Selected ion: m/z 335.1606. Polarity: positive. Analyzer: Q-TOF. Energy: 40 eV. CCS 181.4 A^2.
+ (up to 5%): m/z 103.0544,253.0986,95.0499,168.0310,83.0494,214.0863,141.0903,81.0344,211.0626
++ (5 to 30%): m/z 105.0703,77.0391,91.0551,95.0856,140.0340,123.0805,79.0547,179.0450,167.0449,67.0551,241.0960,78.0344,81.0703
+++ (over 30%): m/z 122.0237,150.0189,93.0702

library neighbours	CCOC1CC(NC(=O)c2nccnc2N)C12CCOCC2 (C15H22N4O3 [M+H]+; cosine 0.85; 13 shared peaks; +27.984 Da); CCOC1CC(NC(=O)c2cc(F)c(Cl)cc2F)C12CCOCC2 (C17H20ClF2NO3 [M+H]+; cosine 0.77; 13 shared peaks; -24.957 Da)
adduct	[M+H]+
neutral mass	334.1529
candidate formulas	C23H20F2 (0.0 ppm), C17H22N2O5 (+1.4 ppm), C14H26ClF3O3 (+3.2 ppm), C17H31ClS2 (-6.7 ppm), C17H22F4O2 (-6.8 ppm); 48 CHNOPSFCl formulas within 10 ppm
formula	C17H22N2O5
precursor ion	C17H23N2O5+
smiles	O=C(NC1CC(OCC)C12CCOCC2)c1ccc(C(=O)O)cn1
